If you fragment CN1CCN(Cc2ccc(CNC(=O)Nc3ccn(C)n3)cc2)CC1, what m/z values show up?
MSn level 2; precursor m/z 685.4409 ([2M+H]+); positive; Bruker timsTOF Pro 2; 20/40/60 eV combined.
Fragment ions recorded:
intense [above 30% of base peak]: 243.125 343.224
moderate [5-30%]: 120.081 203.155 220.181
faint [below 5%]: 99.091 111.092 124.050
CCS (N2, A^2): 259.9
